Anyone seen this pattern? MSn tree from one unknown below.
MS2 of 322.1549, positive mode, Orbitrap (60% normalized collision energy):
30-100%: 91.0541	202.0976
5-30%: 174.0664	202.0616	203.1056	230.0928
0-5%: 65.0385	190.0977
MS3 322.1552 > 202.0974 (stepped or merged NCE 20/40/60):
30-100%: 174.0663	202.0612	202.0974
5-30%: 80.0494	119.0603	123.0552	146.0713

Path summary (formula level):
C19H20N3O2+ -(C8H8O)-> C11H12N3O+
{"adduct": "[M+H]+", "formula": "C19H19N3O2", "smiles": "CCn1ccnc(Nc2ccc(OCc3ccccc3)cc2)c1=O"}
